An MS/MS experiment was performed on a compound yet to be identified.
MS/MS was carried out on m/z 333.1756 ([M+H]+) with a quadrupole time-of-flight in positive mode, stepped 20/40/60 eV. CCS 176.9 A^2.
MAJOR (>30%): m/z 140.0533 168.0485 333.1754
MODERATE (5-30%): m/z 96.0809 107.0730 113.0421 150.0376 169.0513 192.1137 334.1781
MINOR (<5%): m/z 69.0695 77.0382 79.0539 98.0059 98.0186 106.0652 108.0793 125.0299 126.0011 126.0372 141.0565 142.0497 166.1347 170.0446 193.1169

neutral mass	332.1671
precursor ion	C17H25N4OS+
fragments	192.1137 C10H14N3O+; 168.0485 C8H10NOS+; 150.0376 C8H8NS+; 140.0533 C7H10NS+; 96.0809 C6H10N+
formula	C17H24N4OS
rdbe	8
groups	amide; piperidine; imidazole; thiazole
smiles	Cn1ccnc1C1CCCN(C(=O)c2scnc2C(C)(C)C)C1
